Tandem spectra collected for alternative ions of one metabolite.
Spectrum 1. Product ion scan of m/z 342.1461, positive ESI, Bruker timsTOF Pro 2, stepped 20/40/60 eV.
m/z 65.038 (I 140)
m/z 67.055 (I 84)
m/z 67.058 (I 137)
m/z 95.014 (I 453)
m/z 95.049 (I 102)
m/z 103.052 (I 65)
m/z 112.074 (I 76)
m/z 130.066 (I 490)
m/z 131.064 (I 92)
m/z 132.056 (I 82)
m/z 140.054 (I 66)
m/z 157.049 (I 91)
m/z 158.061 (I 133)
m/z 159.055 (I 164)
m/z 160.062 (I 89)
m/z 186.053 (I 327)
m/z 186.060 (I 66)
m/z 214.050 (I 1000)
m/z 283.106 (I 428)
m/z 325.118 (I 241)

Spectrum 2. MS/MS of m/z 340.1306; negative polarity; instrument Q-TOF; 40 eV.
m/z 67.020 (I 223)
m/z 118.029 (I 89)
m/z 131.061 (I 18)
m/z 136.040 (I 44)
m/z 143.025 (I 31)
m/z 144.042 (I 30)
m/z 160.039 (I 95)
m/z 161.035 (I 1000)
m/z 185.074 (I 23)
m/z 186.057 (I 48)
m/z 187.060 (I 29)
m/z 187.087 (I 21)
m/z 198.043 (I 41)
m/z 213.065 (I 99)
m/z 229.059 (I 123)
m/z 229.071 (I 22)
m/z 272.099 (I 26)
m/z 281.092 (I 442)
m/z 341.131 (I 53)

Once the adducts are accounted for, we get 341.1388 from 342.1461 as [M+H]+, 341.1379 from 340.1306 as [M-H]-.
{"formula": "C18H19N3O4", "fragments": "from the [M-H]- precursor, 281.092 C16H13N2O3-; 229.059 C12H9N2O3-; 213.065 C12H9N2O2-; 161.035 C8H5N2O2-; 67.020 C4H3O-", "name": "N-{3-[(2-carbamoyl-1-cyclopropylethyl)carbamoyl]phenyl}furan-2-carboxamide", "smiles": "NC(=O)CC(NC(=O)c1cccc(NC(=O)c2ccco2)c1)C1CC1"}
